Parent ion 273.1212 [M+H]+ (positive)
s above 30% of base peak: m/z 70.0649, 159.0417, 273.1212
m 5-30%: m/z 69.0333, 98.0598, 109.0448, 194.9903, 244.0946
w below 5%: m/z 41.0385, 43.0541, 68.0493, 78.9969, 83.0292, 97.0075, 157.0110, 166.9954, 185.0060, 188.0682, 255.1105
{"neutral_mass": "272.1136", "candidate_formulas": "C8H21N2O6P (+0.7 ppm), C13H15F3N2O (+1.0 ppm), C9H17N6O2P (-4.2 ppm); 12 CHNOPSFCl formulas within 5 ppm", "formula": "C13H15F3N2O", "precursor_ion": "C13H16F3N2O+", "fragments": "244.0946 C12H13F3NO+; 159.0417 C8H6F3+; 98.0598 C5H8NO+; 70.0649 C4H8N+; 69.0333 C4H5O+", "smiles": "O=C(NCc1cccc(C(F)(F)F)c1)C1CCNC1", "instrument": "Orbitrap ID-X, MSn scans merged into one pseudo-MS2", "collision_energy": "merged NCE 15/20/40/60"}
